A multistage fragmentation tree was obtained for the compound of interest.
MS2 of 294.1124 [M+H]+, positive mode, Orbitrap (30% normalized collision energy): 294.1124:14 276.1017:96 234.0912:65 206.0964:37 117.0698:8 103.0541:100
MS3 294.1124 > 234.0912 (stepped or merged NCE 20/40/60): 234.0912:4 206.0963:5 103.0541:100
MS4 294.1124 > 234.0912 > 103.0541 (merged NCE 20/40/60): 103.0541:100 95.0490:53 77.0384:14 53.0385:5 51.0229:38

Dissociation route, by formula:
C18H16NO3+ -(C2H4O2)-> C16H12NO+
Which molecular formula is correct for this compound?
C18H15NO3
What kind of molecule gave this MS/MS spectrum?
Azoles / Oxazoles
Structure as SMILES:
O=C(O)CCc1nc(-c2ccccc2)c(-c2ccccc2)o1
What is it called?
oxaprozin
